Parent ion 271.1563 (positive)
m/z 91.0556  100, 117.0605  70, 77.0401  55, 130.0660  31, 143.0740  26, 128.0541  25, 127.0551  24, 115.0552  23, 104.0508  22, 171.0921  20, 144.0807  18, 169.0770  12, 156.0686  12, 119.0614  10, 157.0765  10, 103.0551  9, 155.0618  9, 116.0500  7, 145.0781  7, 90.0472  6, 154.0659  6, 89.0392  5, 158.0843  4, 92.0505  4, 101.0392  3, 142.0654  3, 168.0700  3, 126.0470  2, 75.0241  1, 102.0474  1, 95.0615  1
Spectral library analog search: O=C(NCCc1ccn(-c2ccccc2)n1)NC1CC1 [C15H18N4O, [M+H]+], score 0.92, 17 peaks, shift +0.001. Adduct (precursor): [M+H]+. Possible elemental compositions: C15H18N4O (+3.6 ppm), C11H24ClFN2O2 (-7.4 ppm), C12H24F2O2S (+9.3 ppm); 16 CHNOPSFCl formulas within 10 ppm. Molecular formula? C15H18N4O. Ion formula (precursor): C15H19N4O+. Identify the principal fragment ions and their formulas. 171.0921 C11H11N2+, 169.0770 C11H9N2+, 157.0765 C10H9N2+, 156.0686 C10H8N2+, 77.0401 C6H5+. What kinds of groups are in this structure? urea, benzene ring, pyrazole. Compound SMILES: C=CCNC(=O)NCCc1ccn(-c2ccccc2)n1. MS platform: Bruker timsTOF Pro 2. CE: 60 eV.
